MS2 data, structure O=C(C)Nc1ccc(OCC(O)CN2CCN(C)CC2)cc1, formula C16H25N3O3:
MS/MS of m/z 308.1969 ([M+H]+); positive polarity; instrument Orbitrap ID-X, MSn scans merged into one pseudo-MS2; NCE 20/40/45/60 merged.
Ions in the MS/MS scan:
{"moz": [58.0651,70.0651,98.0838,113.1073,114.0915,139.1230,157.1335,308.1970], "abundance": [10,31,7,19,4,4,4,100]}
